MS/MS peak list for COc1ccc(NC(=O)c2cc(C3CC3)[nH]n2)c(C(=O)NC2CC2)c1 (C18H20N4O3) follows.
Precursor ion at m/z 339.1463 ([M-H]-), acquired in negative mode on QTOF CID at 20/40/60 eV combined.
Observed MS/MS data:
(107.0375 12)
(161.0357 27) = C8H5N2O2-
(190.0750 14) = C10H10N2O2-
(216.0543 22)
(321.1357 39) = C18H17N4O2-
(324.1228 15) = C17H16N4O3-
(339.1465 100) = C18H19N4O3-
CCS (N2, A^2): 186.4
